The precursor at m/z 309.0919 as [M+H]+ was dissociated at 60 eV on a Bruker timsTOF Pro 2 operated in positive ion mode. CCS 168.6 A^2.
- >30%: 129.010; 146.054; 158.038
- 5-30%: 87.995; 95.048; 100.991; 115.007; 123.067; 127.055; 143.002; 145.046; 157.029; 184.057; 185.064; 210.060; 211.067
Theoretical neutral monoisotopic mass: 308.0840
Molecular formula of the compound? C14H14ClFN4O
Assign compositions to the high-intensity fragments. 146.054 C10H7F+; 145.046 C10H6F+
Which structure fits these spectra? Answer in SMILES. Nc1ncnc(N2CC(O)CC2c2cccc(F)c2)c1Cl
